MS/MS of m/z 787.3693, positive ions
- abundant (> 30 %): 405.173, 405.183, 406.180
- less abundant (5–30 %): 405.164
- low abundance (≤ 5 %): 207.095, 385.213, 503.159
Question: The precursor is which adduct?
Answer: [2M+Na]+
Question: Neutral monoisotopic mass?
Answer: 382.1893
Question: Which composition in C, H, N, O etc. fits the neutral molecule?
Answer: C22H26N2O4
Question: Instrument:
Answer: Bruker timsTOF Pro 2
Question: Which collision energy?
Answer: 20 eV
Question: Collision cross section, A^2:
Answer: 281.7
